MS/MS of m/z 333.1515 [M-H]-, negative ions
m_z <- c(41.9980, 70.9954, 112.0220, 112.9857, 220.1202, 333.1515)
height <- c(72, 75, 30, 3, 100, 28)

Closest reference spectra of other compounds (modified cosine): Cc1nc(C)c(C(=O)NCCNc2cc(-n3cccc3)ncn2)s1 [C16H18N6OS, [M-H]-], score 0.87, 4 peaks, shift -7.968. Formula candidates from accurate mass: C12H20F6N4 (-1.3 ppm), C17H25F3OS (+2.9 ppm), C15H22N6OS (+3.6 ppm), C11H22N6O6 (-3.9 ppm); 22 CHNOPSFCl formulas within 5 ppm. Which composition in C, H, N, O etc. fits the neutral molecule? C15H22N6OS. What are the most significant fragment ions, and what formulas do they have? 220.1202 C10H14N5O-; 112.0220 C5H6NS-; 41.9980 CNO-. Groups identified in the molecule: amide, thiazole, pyrimidine. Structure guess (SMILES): CCNc1cc(NCCNC(=O)c2sc(C)nc2C)nc(C)n1. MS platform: Orbitrap ID-X. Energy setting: merged NCE 20/30/60.
